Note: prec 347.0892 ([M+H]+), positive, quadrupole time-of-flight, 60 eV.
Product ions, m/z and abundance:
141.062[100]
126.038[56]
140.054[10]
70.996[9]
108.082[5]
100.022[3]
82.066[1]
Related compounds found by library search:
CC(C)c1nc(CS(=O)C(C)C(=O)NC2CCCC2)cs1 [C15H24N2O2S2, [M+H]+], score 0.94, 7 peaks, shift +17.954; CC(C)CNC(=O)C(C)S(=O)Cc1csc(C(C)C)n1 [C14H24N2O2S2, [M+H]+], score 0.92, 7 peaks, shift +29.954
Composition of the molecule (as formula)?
C17H18N2O2S2
Predicted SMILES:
CC(C)c1nc(CS(=O)Cc2cc(-c3ccccc3)no2)cs1
